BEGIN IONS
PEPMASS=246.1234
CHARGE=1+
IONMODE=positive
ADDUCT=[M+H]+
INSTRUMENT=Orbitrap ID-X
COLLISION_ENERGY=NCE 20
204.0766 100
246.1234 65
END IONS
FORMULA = C13H15N3O2
FRAGMENTS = 204.0766 C10H10N3O2+
GROUPS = carboxylic acid; pyridine; pyrazole
SMILES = CC(C)n1ncc2c(C(=O)O)cc(C3CC3)nc21
